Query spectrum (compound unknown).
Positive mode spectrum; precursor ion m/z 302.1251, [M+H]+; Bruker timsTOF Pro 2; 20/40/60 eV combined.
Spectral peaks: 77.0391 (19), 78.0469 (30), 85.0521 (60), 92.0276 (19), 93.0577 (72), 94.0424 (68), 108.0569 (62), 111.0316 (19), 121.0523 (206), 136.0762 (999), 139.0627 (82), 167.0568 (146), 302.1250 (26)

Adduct [M+H]+ -> M = 302.1251 - 1.0073 = 301.1178 Da
formula_candidates=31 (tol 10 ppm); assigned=C14H15N5O3; error=+1.1 ppm; rdbe=10
Fragment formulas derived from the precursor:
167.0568 C6H7N4O2+, loss of C8H9NO
139.0627 C5H7N4O+, loss of C9H9NO2
136.0762 C8H10NO+, loss of C6H6N4O2
121.0523 C5H5N4+, loss of C9H11NO3
93.0577 C6H7N+, loss of C8H9N4O3
85.0521 C2H5N4+, loss of C12H11NO3
Here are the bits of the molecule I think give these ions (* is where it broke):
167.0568 *C(=O)CC(*)C(=O)Nc1nnc[nH]1
136.0762 *CN(*)c1ccc(OC)cc1
85.0521 *Nc1nnc[nH]1
Structure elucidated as COc1ccc(N2CC(C(=O)Nc3nnc[nH]3)CC2=O)cc1; its formula is C14H15N5O3.
Heads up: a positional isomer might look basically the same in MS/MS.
